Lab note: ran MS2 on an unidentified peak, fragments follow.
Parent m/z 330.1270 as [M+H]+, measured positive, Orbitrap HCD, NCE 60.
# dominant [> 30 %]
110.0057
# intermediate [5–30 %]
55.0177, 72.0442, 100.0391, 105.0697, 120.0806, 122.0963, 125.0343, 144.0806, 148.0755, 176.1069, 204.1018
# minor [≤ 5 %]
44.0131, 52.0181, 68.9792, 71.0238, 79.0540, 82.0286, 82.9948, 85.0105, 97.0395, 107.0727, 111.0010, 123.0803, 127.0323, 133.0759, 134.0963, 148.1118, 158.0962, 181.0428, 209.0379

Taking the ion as [M+H]+, the neutral mass is 330.1270 - 1.0073 = 329.1197 Da.
The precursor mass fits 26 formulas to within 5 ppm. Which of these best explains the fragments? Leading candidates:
C17H19N3O2S -0.2 ppm, 100%
C8H21FN7O2PS -0.6 ppm, 99%
C12H20ClN7S +2.4 ppm, 74%
C14H20FN3O3S -3.7 ppm, 100%
C10H16FN9OS +4.5 ppm, 90%
Candidate C17H19N3O2S preferred (-0.2 ppm, RDBE 10); candidates such as C14H20FN3O3S achieve the same coverage only with more heteroatom kinds.
Annotated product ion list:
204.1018 C12H14NO2+, loss of C5H6N2S
176.1069 C11H14NO+, loss of C6H6N2OS
148.0755 C9H10NO+, loss of C8H10N2OS
122.0963 C8H12N+, loss of C9H8N2O2S
120.0806 C8H10N+, loss of C9H10N2O2S
110.0057 C5H4NS+, loss of C12H16N2O2
105.0697 C8H9+, loss of C9H11N3O2S
100.0391 C4H6NO2+, loss of C13H14N2S
55.0177 C3H3O+, loss of C14H17N3OS
Fragmentation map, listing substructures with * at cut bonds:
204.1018 *C(=O)CCC(=O)Nc1ccc(C)c(C)c1
176.1069 *CCC(=O)Nc1ccc(C)c(C)c1
148.0755 *C(=O)Nc1ccc(C)c(C)c1
122.0963 *Nc1ccc(C)c(C)c1
All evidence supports C17H19N3O2S with the connectivity Cc1ccc(NC(=O)CCC(=O)NN=Cc2cccs2)cc1C.
